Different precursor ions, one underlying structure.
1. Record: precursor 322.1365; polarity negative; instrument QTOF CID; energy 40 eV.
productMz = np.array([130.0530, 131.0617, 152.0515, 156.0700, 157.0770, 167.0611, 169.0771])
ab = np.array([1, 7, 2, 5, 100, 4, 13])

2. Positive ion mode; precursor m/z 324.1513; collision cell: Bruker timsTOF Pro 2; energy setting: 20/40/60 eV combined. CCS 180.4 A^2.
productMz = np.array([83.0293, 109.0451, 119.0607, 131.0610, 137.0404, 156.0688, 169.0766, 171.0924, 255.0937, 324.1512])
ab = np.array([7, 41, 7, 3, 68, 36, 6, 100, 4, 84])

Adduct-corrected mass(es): 323.1438 from 322.1365 as [M-H]-; 323.1440 from 324.1513 as [M+H]+.
Question: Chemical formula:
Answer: C19H18FN3O
Question: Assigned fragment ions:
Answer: from the [M-H]- precursor, 169.0771 C11H9N2-; 167.0611 C11H7N2-; 157.0770 C10H9N2-; 131.0617 C8H7N2-
Question: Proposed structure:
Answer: Cc1ccc(C(=O)N2CCCC2c2nc3ccccc3[nH]2)cc1F
